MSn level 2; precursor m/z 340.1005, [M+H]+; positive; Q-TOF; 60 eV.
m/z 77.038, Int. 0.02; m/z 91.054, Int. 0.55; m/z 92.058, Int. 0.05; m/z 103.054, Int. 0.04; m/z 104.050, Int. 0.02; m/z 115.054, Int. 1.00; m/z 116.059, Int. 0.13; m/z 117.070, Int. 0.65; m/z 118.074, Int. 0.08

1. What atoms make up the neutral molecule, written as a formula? C19H17NO3S
2. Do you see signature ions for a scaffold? 91.054 = benzyl/tropylium
3. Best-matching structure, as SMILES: c1ccccc1-c1nc(CS(=O)(=O)CC=Cc2ccccc2)co1
